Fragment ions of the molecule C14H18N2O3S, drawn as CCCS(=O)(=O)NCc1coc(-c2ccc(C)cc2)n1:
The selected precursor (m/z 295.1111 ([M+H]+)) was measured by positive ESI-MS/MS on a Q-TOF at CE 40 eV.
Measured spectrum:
91.055		0.076 "C7H7+"
115.055		0.226
117.071		1.000
144.082		0.136 "C10H10N+"
